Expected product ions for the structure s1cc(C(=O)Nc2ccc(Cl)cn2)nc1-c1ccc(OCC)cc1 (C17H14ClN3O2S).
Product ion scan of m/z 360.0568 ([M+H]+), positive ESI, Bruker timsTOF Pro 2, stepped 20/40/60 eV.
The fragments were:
productMz <- c(111.9952, 119.0370, 125.0059, 132.0449, 147.0682, 149.0058, 153.0377, 160.0764, 176.0169, 204.0121, 204.0484, 232.0431, 250.0534, 342.0462, 360.0573)
i <- c(0.06, 0.16, 0.06, 0.47, 0.04, 0.03, 0.06, 0.22, 0.15, 0.02, 0.21, 1.00, 0.02, 0.04, 0.29)
assignment <- c("C5H3ClN+", NA, NA, NA, NA, NA, NA, NA, "C9H6NOS+", "C10H6NO2S+", "C11H10NOS+", "C12H10NO2S+", NA, "C17H13ClN3OS+", "C17H15ClN3O2S+")
